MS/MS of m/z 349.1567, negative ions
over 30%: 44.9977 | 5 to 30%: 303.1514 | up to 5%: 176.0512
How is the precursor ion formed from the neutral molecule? [M+HCOO]-
What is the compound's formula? C17H21FN2O2
Which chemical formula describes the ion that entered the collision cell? C18H22FN2O4-
Proposed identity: N-[2-(3-fluorophenyl)cyclopropyl]-2-(hydroxymethyl)-7-azabicyclo[2.2.1]heptane-7-carboxamide
Canonical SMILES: O=C(NC1CC1c1cccc(F)c1)N1C2CCC1C(CO)C2
Instrument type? Orbitrap ID-X
Energy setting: NCE 20
